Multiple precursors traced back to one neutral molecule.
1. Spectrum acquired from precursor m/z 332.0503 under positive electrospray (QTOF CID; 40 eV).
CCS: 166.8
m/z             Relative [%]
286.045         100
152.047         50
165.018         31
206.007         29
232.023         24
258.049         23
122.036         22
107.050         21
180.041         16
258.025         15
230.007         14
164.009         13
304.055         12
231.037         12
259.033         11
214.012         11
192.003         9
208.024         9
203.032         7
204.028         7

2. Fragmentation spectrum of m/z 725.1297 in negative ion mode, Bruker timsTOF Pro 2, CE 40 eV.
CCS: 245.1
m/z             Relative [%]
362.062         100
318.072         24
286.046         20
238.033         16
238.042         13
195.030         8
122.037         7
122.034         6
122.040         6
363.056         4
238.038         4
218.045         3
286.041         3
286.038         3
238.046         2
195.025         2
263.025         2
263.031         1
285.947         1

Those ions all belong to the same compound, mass 363.0692 from 332.0503 as [M+H-CH3OH]+, 363.0685 from 725.1297 as [2M-H]-.
Q: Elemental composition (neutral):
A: C16H14FN3O4S
Q: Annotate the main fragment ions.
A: from the [M+H-CH3OH]+ precursor, 304.055 C14H11FN3O2S+, 286.045 C14H9FN3OS+, 258.049 C13H9FN3S+, 206.007 C10H5FNOS+, 165.018 C9H6FS+
Q: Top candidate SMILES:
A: COCc1c(C(=O)Nc2ccn(CC(=O)O)n2)sc2cccc(F)c12
Q: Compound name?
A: 2-{3-[4-fluoro-3-(methoxymethyl)-1-benzothiophene-2-amido]-1H-pyrazol-1-yl}acetic acid
